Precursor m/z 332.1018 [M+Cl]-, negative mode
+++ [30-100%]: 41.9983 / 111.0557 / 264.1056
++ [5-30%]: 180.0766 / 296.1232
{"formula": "C13H19N3O5", "fragments": "111.0557 C5H7N2O-, 41.9983 CNO-", "smiles": "CC(C)C(=O)Nc1ccn(C2CC(O)C(CO)O2)c(=O)n1", "instrument": "Orbitrap ID-X, MSn scans merged into one pseudo-MS2", "collision_energy": "stepped or merged NCE 20/30/40/60"}
